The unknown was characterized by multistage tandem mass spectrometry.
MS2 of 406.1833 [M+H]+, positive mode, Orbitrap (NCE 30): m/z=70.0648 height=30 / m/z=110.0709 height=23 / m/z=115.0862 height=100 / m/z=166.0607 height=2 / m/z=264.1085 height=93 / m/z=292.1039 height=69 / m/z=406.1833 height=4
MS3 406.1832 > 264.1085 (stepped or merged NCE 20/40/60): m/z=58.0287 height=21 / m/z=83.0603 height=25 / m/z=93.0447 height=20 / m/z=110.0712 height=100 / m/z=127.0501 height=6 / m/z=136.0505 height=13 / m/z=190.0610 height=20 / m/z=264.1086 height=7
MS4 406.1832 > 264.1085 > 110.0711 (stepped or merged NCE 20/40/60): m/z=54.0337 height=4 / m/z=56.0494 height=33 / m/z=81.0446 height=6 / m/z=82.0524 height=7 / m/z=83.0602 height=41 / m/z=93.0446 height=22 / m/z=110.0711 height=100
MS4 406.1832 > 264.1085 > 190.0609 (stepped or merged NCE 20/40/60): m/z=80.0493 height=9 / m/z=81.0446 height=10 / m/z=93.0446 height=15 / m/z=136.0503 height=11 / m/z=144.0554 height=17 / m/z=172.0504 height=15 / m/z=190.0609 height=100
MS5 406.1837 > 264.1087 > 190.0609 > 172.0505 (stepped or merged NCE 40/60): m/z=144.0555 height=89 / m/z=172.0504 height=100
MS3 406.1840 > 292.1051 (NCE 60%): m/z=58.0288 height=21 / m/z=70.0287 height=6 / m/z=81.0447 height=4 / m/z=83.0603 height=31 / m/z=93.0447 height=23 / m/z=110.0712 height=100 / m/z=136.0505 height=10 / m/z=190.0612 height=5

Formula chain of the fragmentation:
C17H24N7O5+ -(C6H10N2O2)-> C11H14N5O3+ -(C6H6N2O3)-> C5H8N3+
C17H24N7O5+ -(C6H10N2O2)-> C11H14N5O3+ -(C2H6N2O)-> C9H8N3O2+ -(H2O)-> C9H6N3O+
C17H24N7O5+ -(C5H10N2O)-> C12H14N5O4+
Q: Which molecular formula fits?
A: C17H23N7O5
Q: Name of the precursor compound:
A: Taltirelin
Q: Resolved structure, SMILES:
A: CN1C(=O)CC(C(=O)NC(Cc2cnc[nH]2)C(=O)N2CCCC2C(N)=O)NC1=O
